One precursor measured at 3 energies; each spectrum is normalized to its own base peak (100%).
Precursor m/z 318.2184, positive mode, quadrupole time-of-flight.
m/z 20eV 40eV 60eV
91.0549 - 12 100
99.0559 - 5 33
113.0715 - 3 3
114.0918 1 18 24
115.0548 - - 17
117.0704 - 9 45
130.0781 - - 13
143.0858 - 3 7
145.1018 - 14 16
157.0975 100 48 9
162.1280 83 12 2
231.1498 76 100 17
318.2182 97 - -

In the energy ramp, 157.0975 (C7H13N2O2+) starts as the base peak and 91.0549 (C7H7+) ends as it.
How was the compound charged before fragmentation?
[M+H]+
Identify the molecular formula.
C18H27N3O2
Annotated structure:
O=C(NCCN1CCOCC1)N1CCC(Cc2ccccc2)C1
